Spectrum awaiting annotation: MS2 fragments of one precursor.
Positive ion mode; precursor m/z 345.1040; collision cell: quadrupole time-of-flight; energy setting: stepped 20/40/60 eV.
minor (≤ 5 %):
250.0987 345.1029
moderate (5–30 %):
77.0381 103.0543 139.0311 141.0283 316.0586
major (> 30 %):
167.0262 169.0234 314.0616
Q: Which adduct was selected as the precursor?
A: [M+H]+
Q: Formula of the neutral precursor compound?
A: C15H21ClN2O3S
Q: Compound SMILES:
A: CNS(=O)(=O)CC1CCCN1C(=O)c1cc(C)c(C)cc1Cl
